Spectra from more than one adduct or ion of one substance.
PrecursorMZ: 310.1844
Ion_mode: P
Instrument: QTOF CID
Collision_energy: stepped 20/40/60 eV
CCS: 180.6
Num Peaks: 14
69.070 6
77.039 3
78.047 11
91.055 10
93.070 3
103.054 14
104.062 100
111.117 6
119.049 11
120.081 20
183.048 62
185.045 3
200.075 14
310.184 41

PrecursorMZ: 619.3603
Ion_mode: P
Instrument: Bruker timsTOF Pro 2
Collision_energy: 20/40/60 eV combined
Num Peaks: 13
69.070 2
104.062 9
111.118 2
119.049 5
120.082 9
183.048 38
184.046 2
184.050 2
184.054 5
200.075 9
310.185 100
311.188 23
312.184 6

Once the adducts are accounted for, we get 309.1771 from 310.1844 as [M+H]+, 309.1765 from 619.3603 as [2M+H]+.
formula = C17H27NO2S
fragments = from the [M+H]+ precursor, 200.075 C9H14NO2S+, 183.048 C9H11O2S+, 120.081 C8H10N+, 104.062 C8H8+, 103.054 C8H7+
smiles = CC1CCC(NCc2ccc(CS(C)(=O)=O)cc2)CC1C
